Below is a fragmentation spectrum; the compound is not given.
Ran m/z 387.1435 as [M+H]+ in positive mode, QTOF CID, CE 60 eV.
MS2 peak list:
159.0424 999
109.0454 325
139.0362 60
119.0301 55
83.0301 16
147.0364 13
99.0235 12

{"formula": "C20H17F3N4O", "smiles": "c1cc(Cn2c(=O)n3nc(CCC)nc3c3ccccc32)cc(C(F)(F)F)c1"}
